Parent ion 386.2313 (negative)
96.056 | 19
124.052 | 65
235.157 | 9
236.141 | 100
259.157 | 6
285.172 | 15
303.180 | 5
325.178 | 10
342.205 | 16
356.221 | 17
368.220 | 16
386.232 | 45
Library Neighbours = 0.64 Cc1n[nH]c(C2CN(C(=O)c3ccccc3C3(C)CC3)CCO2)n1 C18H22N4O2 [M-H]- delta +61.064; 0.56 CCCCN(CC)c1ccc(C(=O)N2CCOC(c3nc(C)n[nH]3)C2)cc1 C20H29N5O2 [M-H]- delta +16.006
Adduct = [M-H]-
Neutral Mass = 387.2383
Formula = C19H29N7O2
Precursor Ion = C19H28N7O2-
Fragments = 236.141 C12H18N3O2-; 124.052 C5H6N3O-; 96.056 C4H6N3-
Smiles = Cc1n[nH]c(C2CN(c3cc(NC4CCCOC4C(C)C)ncn3)CCO2)n1
Name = 6-[2-(3-methyl-1H-1,2,4-triazol-5-yl)morpholin-4-yl]-N-[2-(propan-2-yl)oxan-3-yl]pyrimidin-4-amine
Instrument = Bruker timsTOF Pro 2
Collision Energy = 40 eV
Ccs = 194.6
